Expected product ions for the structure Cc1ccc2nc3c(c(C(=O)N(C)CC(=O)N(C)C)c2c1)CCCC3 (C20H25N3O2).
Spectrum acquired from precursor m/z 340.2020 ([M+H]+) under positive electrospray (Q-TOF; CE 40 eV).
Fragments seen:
peak_list = {
    181.0896: 10,
    194.0980: 2,
    196.1128: 100,
    198.1279: 11,
    210.1270: 3,
    224.1076: 71,
    226.1302: 5,
    239.1552: 11,
    240.1625: 12,
    267.1504: 6,
    295.1457: 2,
    340.2032: 27
}
Collision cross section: 183.1
